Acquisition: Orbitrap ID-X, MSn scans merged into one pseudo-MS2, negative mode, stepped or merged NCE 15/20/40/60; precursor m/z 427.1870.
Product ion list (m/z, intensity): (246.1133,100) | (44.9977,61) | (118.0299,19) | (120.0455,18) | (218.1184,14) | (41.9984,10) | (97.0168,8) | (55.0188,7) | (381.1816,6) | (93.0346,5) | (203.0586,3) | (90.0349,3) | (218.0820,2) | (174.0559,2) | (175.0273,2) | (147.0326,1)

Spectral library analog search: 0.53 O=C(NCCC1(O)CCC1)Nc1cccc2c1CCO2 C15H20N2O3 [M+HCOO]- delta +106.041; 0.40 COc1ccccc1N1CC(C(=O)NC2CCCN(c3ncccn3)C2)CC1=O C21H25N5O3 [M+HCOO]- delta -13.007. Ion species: [M+HCOO]-. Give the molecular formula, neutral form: C22H26N2O4. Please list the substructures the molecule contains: amide; lactam; methoxy; benzene ring. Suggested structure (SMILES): CCCOc1ccc(CNC(=O)C2CC(=O)N(c3ccc(OC)cc3)C2)cc1.
